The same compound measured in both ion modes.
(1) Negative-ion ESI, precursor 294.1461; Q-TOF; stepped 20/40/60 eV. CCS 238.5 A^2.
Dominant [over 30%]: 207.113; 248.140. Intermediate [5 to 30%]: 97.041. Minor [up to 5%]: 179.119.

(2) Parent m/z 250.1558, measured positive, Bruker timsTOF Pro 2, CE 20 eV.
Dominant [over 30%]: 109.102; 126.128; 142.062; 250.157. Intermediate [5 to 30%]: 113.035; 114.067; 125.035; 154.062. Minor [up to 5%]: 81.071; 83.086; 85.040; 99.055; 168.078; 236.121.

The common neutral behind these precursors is 249.1479 from 294.1461 as [M+HCOO]-; 249.1485 from 250.1558 as [M+H]+.
{"formula": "C13H19N3O2", "fragments": "from the [M+H]+ precursor, 154.062 C6H8N3O2+, 142.062 C5H8N3O2+, 126.128 C8H16N+, 125.035 C5H5N2O2+, 109.102 C8H13+", "smiles": "c1(NC(=O)NC2CC23CCCCC3)conc1C"}
